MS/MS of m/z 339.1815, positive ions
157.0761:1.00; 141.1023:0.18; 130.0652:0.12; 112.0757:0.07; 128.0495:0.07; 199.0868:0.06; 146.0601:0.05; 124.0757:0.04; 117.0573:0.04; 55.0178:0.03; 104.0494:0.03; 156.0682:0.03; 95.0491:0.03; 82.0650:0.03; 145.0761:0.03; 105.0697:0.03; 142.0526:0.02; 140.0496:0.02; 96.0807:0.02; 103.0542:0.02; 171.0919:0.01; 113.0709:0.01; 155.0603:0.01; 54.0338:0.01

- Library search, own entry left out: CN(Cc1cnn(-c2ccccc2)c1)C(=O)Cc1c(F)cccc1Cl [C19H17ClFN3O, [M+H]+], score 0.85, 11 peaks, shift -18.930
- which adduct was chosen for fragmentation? [M+H]+
- Formula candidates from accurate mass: C19H22N4O2 (-0.2 ppm), C11H26N6O4S (+1.8 ppm), C16H31FO2S2 (-2.1 ppm); 19 CHNOPSFCl formulas within 5 ppm
- What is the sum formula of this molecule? C19H22N4O2
- Top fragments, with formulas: 157.0761 C10H9N2+; 141.1023 C7H13N2O+; 112.0757 C6H10NO+
- Proposed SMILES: O=C1CC2(CCN(C(=O)CCc3cnn(-c4ccccc4)c3)C2)CN1
- Which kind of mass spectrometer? Orbitrap ID-X
- Which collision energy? NCE 60
